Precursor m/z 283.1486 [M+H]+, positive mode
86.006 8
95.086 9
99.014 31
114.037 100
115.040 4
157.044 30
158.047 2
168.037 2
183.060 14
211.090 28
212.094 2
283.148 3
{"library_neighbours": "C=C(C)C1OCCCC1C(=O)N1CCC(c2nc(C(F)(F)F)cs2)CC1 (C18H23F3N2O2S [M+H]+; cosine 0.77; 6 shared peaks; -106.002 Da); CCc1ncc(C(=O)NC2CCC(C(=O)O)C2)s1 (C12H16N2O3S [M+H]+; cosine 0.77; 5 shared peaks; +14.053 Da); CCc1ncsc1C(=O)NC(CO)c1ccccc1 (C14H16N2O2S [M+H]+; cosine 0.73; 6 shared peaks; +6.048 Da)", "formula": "C14H22N2O2S", "fragments": "211.090 C10H15N2OS+; 183.060 C8H11N2OS+; 157.044 C6H9N2OS+; 114.037 C5H8NS+; 99.014 C4H5NS+", "smiles": "CCc1ncc(C(=O)NC2CC(C)(OC)C2(C)C)s1", "instrument": "Bruker timsTOF Pro 2", "collision_energy": "40 eV"}
